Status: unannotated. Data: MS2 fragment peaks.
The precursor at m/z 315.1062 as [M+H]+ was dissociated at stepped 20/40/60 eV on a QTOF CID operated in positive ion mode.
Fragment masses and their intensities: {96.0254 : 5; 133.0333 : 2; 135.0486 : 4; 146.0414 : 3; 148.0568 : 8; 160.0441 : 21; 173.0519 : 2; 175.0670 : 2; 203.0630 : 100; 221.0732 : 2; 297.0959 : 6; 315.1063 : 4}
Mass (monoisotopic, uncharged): 314.0979
What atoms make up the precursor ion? C16H13F2N4O+
What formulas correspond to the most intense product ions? 297.0959 C16H11F2N4+; 203.0630 C11H8FN2O+
Which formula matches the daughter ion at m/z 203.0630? C11H8FN2O+
Characteristic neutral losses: H2O (water) to 297.0959
Q: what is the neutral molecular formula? C16H12F2N4O
Sum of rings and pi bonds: 12
What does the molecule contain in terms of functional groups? amide, benzene ring, pyridine, pyrazole, aryl fluoride
Can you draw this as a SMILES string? Cc1cc(F)ccc1-n1ccc(C(=O)Nc2cccc(F)n2)n1
